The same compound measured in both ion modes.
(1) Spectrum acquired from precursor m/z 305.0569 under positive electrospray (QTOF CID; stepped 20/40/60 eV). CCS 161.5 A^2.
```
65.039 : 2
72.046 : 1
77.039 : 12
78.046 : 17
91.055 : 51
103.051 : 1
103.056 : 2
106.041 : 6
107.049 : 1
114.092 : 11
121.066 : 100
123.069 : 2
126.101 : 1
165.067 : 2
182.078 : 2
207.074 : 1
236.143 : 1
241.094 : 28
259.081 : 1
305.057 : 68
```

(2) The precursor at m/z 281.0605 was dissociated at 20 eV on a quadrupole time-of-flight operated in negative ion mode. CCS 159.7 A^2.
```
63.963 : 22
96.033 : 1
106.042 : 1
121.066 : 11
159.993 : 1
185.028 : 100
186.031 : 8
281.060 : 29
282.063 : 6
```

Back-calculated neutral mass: 282.0677 from 305.0569 as [M+Na]+, 282.0678 from 281.0605 as [M-H]-.
Empirical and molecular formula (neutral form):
C12H14N2O4S
Fragment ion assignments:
from the [M+Na]+ precursor, 121.066 C8H9O+; 106.041 C7H6O+; 91.055 C7H7+; 78.046 C6H6+; 77.039 C6H5+
Give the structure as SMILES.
COc1cccc(CS(=O)(=O)Nc2cc(C)on2)c1
